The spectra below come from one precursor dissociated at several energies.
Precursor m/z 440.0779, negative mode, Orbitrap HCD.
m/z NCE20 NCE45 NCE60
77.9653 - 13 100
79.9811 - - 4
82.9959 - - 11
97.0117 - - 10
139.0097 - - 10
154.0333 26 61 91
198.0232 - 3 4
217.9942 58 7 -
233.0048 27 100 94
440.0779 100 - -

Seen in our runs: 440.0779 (C18H22N3O4S3-) tops the low-energy scan, 77.9653 (NO2S-) tops the high-energy scan.
PRECURSOR_TYPE: [M-H]-. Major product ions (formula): 217.9942 C7H8NO3S2-; 154.0333 C7H8NOS-; 139.0097 C6H5NOS-; 82.9959 C4H3S-; 77.9653 NO2S-. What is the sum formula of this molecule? C18H23N3O4S3. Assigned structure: CN(C)C(=O)c1csc(S(=O)(=O)N2CCC(C(=O)NCc3cccs3)CC2)c1. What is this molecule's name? 1-{[4-(DIMETHYLCARBAMOYL)THIOPHEN-2-YL]SULFONYL}-N-[(THIOPHEN-2-YL)METHYL]PIPERIDINE-4-CARBOXAMIDE.
